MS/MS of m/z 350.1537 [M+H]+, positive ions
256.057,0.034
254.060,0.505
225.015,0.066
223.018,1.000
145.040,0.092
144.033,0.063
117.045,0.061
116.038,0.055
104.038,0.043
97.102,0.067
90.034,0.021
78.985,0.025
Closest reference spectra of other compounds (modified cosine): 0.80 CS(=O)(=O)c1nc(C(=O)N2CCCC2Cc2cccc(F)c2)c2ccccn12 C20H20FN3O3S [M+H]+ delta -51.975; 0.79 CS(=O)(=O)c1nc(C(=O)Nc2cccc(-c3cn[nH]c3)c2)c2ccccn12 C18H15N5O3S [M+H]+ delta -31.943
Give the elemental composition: C17H23N3O3S
Calculate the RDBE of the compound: 8
Proposed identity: 3-methanesulfonyl-N-methyl-N-(2-methylcyclohexyl)imidazo[1,5-a]pyridine-1-carboxamide
Top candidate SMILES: CC1CCCCC1N(C)C(=O)c1nc(S(C)(=O)=O)n2ccccc12
Instrument: Bruker timsTOF Pro 2
Which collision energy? stepped 20/40/60 eV
Collision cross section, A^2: 181.7
